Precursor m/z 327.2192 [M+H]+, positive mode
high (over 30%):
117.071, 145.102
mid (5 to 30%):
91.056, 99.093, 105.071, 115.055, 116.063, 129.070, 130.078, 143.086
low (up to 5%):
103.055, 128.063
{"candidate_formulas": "C19H26N4O (+3.9 ppm), C11H30N6O3S (+5.9 ppm), C14H26F4N4 (+7.9 ppm); 19 CHNOPSFCl formulas within 10 ppm", "formula": "C19H26N4O", "precursor_ion": "C19H27N4O+", "groups": "tertiary amine; benzene ring; piperazine", "smiles": "n1c(C)noc1C1CN(CC2(C)CC2c2ccccc2)CCN1C", "instrument": "Bruker timsTOF Pro 2", "collision_energy": "40 eV", "ccs": "178.4"}
